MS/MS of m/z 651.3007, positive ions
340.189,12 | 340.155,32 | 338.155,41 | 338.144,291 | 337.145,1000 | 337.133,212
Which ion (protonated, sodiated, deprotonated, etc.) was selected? [2M+Na]+. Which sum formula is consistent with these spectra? C17H19FN4O. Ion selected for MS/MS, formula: C34H38F2N8NaO2+. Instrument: Bruker timsTOF Pro 2. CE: 20 eV. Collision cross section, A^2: 259.3.
